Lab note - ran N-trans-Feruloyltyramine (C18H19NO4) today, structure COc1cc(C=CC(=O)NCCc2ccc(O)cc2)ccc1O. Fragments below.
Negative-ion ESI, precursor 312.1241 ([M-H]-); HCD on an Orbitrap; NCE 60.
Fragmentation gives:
(148.053 100) <C9H8O2->
(135.045 47) <C8H7O2->
(190.050 42) <C10H8NO3->
(147.045 30) <C9H7O2->
(178.051 22) <C9H8NO3->
(134.037 15) <C8H6O2->
(41.998 9) <CNO->
(176.035 7) <C9H6NO3->
(133.029 4) <C8H5O2->
(161.024 3) <C9H5O3->
(160.040 3) <C9H6NO2->
(136.040 3)
